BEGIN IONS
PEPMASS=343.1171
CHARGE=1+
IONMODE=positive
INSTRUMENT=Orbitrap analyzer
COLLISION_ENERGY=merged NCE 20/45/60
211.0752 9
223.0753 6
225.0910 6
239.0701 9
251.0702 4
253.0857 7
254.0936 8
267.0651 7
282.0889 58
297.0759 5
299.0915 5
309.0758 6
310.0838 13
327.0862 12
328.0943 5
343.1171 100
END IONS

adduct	[M+H]+
formula	C19H18O6
smiles	COc1ccc(-c2oc3cc(OC)cc(OC)c3c(=O)c2OC)cc1
name	Tetramethylkaempferol
